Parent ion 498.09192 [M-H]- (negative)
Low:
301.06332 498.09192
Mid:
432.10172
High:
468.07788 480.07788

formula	C24H20Cl2FN5O2
precursor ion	C24H19Cl2FN5O2-
smiles	Fc1ccc(Nc2ncc(C)c(-c3c[nH]c(C(=O)NC(CO)c4cccc(Cl)c4)c3)n2)c(Cl)c1
name	VX-11e
instrument	Orbitrap ID-X
collision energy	NCE 30
